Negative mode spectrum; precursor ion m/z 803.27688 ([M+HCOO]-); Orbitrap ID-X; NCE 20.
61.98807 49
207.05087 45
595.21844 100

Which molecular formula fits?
C38H46O16
Ontology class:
Carbohydrates and carbohydrate conjugates
Assigned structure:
COc1cc(C=CC(=O)OC2CC(OC(C)=O)C(OC(C)=O)C3C2CCC2C(=O)OC(c4ccoc4)CC23C)ccc1OC1OC(CO)C(O)C(O)C1O
